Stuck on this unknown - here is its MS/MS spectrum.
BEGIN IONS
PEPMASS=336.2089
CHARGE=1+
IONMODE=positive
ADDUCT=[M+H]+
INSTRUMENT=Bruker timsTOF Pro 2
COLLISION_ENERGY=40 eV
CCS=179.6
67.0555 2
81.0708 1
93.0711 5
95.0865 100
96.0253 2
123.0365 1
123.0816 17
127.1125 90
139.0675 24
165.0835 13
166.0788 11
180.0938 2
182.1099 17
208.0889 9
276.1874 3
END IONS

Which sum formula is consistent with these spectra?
C18H26FN3O2
Predicted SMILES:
n1c(F)cccc1N1CCN(C(=O)C2(OC)CCCCCC2)CC1
